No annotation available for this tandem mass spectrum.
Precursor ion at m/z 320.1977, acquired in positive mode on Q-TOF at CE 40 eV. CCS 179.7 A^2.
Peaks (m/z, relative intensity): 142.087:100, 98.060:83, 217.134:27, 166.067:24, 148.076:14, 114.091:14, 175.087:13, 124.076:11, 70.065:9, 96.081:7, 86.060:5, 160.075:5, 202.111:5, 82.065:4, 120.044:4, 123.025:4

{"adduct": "[M+H]+", "formula": "C17H25N3O3", "smiles": "O=C1CCCN1CC(O)CN1CCN(c2cccc(O)c2)CC1"}
